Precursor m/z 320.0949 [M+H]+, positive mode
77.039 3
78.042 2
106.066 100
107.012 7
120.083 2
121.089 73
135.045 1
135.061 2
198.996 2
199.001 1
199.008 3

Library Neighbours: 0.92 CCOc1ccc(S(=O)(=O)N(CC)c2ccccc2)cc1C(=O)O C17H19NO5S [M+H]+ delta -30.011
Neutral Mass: 319.0878
Candidate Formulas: C14H19F2NOS2 (0.0 ppm), C16H17NO4S (-0.6 ppm), C17H13N5S (-4.8 ppm); 57 CHNOPSFCl formulas within 10 ppm
Formula: C16H17NO4S
Diagnostic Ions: 77.039 = phenyl
Groups: aniline nitrogen; sulfonamide; benzene ring
Name: N-ethyl-N-phenyl-2,3-dihydro-1,4-benzodioxine-6-sulfonamide
Smiles: CCN(c1ccccc1)S(=O)(=O)c1ccc2c(c1)OCCO2
Instrument: Bruker timsTOF Pro 2
Collision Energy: 20/40/60 eV combined
Ccs: 163.0
